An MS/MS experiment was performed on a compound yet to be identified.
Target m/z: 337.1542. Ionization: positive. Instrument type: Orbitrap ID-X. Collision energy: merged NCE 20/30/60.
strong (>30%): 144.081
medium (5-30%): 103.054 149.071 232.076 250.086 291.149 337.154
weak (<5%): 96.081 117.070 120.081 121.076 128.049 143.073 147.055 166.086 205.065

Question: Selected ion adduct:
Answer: [M+H]+
Question: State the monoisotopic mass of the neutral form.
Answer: 336.1474
Question: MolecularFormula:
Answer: C20H20N2O3
Question: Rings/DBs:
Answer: 12
Question: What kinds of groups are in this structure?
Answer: carboxylic acid, amide, benzene ring, indole
Question: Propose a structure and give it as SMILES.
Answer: Cc1cc2ccccc2n1CC(=O)NC(Cc1ccccc1)C(=O)O
Question: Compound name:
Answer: EiM08-12773
